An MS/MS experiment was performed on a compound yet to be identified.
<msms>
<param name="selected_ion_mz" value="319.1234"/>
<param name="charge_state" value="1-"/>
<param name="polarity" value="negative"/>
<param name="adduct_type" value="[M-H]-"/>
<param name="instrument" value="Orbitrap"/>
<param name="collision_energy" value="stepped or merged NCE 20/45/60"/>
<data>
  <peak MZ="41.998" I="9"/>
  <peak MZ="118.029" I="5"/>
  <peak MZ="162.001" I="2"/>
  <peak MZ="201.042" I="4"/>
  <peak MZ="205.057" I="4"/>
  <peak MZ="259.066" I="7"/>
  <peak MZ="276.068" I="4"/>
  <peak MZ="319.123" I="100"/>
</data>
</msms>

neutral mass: 320.1307
precursor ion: C15H19N4O2S-
fragments: 276.068 C12H12N4O2S-, 259.066 C12H11N4OS-, 201.042 C9H5N4O2-, 41.998 CNO-
formula: C15H20N4O2S
name: 5-(2-isopropoxyanilino)-6-(propylsulfanyl)-1,2,4-triazin-3(2H)-one
smiles: c1(Nc2ccccc2OC(C)C)nc(=O)[nH]nc1SCCC
